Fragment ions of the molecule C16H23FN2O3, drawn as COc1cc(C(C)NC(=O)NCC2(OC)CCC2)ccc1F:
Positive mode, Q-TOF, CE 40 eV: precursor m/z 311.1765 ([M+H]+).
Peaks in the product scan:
strong (>30%): 84.081 153.072
medium (5-30%): 67.054 103.054 121.045 127.087 138.048
weak (<5%): 65.039 77.038 105.070 109.045 116.107 118.041 123.060 133.065
